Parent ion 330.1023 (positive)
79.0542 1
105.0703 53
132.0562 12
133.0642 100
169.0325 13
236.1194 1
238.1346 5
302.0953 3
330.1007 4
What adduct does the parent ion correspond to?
[M+H]+
How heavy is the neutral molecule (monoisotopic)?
329.0946
Possible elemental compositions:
C15H15N5O2S (+1.1 ppm), C11H20FNO7S (+1.7 ppm), C13H17FN3O4P (+2.9 ppm), C16H16N3O3P (+6.4 ppm), C10H18F6NO2P (-8.8 ppm); 63 CHNOPSFCl formulas within 10 ppm
Q: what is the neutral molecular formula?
C15H15N5O2S
Molecular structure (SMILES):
c1(NS(=O)(=O)c2cc(C)ccc2C)ccccc1-n1cnnn1
Which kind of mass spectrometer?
Bruker timsTOF Pro 2
Collision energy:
20 eV
Collision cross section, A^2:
172.0
